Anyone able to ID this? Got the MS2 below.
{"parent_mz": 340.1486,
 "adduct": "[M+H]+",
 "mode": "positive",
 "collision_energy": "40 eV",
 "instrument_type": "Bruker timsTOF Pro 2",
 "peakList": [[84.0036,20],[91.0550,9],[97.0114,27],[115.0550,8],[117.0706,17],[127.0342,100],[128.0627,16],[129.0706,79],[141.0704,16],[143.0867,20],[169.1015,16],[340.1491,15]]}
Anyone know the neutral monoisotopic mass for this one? 339.1405. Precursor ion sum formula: C19H22N3OS+. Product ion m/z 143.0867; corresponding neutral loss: C8H11N3OS. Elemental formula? C19H21N3OS. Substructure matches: amide, benzene ring. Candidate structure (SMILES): O=C(NC1C2CCC1Cc1ccccc1C2)c1snnc1C1CC1.
